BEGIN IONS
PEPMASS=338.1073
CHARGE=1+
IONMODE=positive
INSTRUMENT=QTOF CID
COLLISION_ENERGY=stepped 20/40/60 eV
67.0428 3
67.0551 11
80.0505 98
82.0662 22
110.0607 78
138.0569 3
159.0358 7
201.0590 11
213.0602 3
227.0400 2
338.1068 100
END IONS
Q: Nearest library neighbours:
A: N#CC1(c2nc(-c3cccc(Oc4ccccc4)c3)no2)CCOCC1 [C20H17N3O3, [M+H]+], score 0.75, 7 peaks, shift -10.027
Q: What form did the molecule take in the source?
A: [M+H]+
Q: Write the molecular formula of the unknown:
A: C14H13F2N5O3
Q: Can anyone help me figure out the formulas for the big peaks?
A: 201.0590 C7H7F2N4O+, 82.0662 C5H8N+, 67.0551 C5H7+
Q: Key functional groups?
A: nitrile
Q: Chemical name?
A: 4-{3-[5-(2,2-difluoroethoxy)pyrazin-2-yl]-1,2,4-oxadiazol-5-yl}oxane-4-carbonitrile
Q: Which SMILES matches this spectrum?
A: N#CC1(c2nc(-c3cnc(OCC(F)F)cn3)no2)CCOCC1
